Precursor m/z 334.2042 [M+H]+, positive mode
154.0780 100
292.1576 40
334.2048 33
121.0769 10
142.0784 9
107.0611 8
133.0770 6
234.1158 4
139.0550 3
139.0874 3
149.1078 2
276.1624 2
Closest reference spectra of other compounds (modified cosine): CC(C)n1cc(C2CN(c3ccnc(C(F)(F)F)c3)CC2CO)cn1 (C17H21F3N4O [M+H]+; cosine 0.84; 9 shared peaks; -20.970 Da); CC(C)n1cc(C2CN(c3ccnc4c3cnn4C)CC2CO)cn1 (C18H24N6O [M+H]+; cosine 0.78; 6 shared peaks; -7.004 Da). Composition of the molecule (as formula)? C17H24FN5O. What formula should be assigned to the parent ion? C17H25FN5O+. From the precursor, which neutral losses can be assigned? C3H6 (propene) to 292.1576. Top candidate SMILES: CCc1ncnc(N2CC(CO)C(c3cnn(C(C)C)c3)C2)c1F. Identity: [(3S,4R)-1-(6-ethyl-5-fluoropyrimidin-4-yl)-4-[1-(propan-2-yl)-1H-pyrazol-4-yl]pyrrolidin-3-yl]methanol. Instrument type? Bruker timsTOF Pro 2. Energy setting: 40 eV. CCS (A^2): 187.4.
